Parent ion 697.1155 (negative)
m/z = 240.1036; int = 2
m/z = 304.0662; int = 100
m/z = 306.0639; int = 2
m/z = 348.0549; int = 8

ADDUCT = [2M-H]-
FORMULA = C16H15NO6S
GROUPS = carboxylic acid; aniline nitrogen; sulfonamide; benzene ring
SMILES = N(c1cccc(CC(=O)O)c1)S(=O)(=O)c1cccc2c1OCCO2
INSTRUMENT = Bruker timsTOF Pro 2
COLLISION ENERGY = 40 eV
CCS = 238.1
